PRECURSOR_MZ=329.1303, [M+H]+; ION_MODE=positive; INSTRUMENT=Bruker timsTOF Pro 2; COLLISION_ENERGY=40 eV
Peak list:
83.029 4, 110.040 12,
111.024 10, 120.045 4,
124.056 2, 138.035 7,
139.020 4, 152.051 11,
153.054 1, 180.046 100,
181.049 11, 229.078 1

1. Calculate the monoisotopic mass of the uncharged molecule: 328.1223
2. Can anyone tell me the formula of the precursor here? C18H18FN2O3+
3. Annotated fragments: 180.046 C9H7FNO2+, 152.051 C8H7FNO+, 110.040 C6H5FN+
4. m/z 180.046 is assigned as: C9H7FNO2+
5. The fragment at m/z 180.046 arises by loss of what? C9H11NO
6. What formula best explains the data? C18H17FN2O3
7. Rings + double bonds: 11
8. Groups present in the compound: amide, benzene ring, aryl fluoride
9. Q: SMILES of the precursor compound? CC(=O)Nc1ccc(F)c(C(=O)N2c3ccccc3OCC2C)c1
